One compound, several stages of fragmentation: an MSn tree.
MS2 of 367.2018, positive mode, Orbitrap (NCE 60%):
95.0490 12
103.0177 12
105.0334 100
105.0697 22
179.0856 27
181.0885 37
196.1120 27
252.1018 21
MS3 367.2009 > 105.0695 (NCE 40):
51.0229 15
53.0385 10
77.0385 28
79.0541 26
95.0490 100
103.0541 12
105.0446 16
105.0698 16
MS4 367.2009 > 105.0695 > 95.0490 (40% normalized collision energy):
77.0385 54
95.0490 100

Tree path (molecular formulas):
C22H27N2O3+ -(C14H18N2O3)-> C8H9+
{"adduct": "[M+H]+", "formula": "C22H26N2O3", "smiles": "COCC1CCN(C(=O)c2ccc(C(=O)NCc3cccc(C)c3)cc2)C1"}
